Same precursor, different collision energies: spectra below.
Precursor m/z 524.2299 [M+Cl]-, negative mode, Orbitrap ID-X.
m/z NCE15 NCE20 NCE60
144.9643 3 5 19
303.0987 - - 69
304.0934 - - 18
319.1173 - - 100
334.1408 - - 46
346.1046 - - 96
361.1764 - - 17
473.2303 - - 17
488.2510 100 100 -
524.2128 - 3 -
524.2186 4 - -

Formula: C25H31N9O2
Smiles: COc1nn(C)cc1Nc1nccc(-c2c[nH]c3c(NC(=O)C(C)N4CCN(C)CC4)cccc23)n1
Name: golidocitinib
